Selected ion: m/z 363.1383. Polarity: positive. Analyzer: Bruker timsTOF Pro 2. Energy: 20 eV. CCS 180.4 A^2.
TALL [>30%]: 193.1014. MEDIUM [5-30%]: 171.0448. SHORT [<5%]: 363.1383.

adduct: [M+H]+
formula: C18H22N2O4S
precursor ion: C18H23N2O4S+
fragments: 171.0448 C11H7O2+
smiles: CS(=O)(=O)NCC1CCCCN1C(=O)c1cc2ccccc2cc1O
